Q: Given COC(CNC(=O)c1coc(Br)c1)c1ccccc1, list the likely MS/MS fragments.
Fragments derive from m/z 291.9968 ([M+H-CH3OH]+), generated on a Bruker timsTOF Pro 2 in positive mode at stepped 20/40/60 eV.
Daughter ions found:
291.998/0.06 C13H11BrNO2+;
172.924/1.00 C5H2BrO2+;
144.929/0.16 C4H2BrO+;
116.934/0.29 C3H2Br+
